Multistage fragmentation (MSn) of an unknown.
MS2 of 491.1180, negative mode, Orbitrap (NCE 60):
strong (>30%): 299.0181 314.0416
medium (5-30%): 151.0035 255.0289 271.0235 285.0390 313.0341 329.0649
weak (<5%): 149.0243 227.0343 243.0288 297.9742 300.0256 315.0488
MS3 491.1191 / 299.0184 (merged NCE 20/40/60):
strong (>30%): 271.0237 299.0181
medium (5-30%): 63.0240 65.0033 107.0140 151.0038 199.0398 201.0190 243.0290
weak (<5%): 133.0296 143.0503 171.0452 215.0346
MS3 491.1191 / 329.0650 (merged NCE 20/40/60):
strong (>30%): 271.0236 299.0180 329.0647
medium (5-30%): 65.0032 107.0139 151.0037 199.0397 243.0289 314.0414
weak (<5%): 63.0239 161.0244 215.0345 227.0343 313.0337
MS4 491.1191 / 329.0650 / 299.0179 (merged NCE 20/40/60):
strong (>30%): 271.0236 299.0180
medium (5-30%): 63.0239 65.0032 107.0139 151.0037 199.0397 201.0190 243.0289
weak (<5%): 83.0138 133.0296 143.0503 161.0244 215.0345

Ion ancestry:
C23H23O12-, minus C6H10O5 gives C17H13O7-, minus C2H6 gives C15H7O7-
{"adduct": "[M-H]-", "formula": "C23H24O12", "class": "Phenylpropanoids and polyketides > Flavonoids > Flavonoid glycosides", "np_class": "Shikimates and Phenylpropanoids > Flavonoids > Flavones", "name": "Tricin 5-glucoside", "smiles": "COc1cc(-c2cc(=O)c3c(OC4OC(CO)C(O)C(O)C4O)cc(O)cc3o2)cc(OC)c1O"}
